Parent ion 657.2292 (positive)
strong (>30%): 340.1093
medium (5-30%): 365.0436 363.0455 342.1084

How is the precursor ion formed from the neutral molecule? [2M+Na]+. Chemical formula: C16H19N3O2S. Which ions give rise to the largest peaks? 340.1093 C16H19N3NaO2S+. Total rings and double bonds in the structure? 9. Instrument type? Bruker timsTOF Pro 2. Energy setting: 20 eV. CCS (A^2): 243.8.
